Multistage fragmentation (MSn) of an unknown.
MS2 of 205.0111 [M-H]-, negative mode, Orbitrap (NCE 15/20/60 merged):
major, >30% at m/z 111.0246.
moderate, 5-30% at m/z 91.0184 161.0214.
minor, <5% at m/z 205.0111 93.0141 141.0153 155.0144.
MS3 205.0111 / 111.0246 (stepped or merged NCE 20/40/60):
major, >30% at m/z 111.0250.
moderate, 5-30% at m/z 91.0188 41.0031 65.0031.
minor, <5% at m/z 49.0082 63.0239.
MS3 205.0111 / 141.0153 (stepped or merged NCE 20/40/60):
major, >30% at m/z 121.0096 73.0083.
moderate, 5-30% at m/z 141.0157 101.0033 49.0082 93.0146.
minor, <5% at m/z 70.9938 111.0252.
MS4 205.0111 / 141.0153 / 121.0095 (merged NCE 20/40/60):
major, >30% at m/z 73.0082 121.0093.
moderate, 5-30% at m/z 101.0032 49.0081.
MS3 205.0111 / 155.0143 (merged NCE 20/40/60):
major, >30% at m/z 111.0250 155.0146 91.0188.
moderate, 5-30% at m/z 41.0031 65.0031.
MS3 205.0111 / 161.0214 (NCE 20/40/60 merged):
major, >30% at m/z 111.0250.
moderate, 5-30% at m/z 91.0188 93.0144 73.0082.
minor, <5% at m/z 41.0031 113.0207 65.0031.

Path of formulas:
C8H4F3O3-, minus C2F2O2 gives C6H4FO-
C8H4F3O3-, minus CHFO2 gives C7H3F2O-, minus FH gives C7H2FO-
C8H4F3O3-, minus CF2 gives C7H4FO3-
C8H4F3O3-, minus CO2 gives C7H4F3O-
FORMULA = C8H5F3O3
NAME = 2-(difluoromethoxy)-4-fluorobenzoic acid
SMILES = O(c1cc(F)ccc1C(=O)O)C(F)F
